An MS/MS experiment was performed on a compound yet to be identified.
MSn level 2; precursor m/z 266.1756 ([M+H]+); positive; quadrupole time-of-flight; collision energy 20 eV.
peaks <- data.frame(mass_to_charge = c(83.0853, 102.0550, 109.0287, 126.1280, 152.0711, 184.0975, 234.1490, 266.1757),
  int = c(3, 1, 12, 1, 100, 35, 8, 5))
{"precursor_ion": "C15H24NO3+", "fragments": "234.1490 C14H20NO2+; 184.0975 C9H14NO3+; 152.0711 C8H10NO2+; 109.0287 C6H5O2+; 83.0853 C6H11+", "formula": "C15H23NO3", "groups": "amide; methoxy; furan", "name": "N-(2-methoxyethyl)-3-methyl-N-(3-methylcyclopentyl)furan-2-carboxamide", "smiles": "COCCN(C(=O)c1occc1C)C1CCC(C)C1"}
